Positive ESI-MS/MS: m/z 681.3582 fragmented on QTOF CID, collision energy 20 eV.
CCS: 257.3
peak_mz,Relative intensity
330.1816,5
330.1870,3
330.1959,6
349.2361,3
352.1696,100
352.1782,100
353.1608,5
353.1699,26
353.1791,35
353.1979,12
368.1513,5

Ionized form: [2M+Na]+. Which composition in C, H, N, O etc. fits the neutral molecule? C17H23N5O2.
